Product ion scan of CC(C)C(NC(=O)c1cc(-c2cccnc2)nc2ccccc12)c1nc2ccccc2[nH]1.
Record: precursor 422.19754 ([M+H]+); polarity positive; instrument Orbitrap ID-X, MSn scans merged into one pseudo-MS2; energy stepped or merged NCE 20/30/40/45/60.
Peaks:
S [above 30% of base peak] | 173.10732,422.19717
M [5-30%] | 92.04939,119.06023,131.06031,132.06816,157.07598,158.08372,205.07599,233.07107,250.09740
W [below 5%] | 55.05415,65.03850,128.04949,133.07592,156.06818
